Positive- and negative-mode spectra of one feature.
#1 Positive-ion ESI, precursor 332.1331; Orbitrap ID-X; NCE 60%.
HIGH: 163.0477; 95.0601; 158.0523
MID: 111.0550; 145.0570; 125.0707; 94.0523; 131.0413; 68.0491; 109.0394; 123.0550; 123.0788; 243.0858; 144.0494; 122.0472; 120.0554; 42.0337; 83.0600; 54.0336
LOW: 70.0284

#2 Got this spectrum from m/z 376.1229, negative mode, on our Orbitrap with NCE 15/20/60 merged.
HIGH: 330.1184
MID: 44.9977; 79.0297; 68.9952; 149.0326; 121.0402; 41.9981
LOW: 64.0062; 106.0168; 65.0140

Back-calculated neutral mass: 331.1258 from 332.1331 as [M+H]+; 331.1247 from 376.1229 as [M+HCOO]-.
FORMULA: C13H16F3N5O2
FRAGMENTS: from the [M+HCOO]- precursor, 330.1184 C13H15F3N5O2-; 149.0326 C5H4F3N2-; 121.0402 C6H5N2O-; 79.0297 C4H3N2-; 68.9952 CF3-
SMILES: COC(C(=O)NCc1cc(C(F)(F)F)nn1C)c1cnn(C)c1
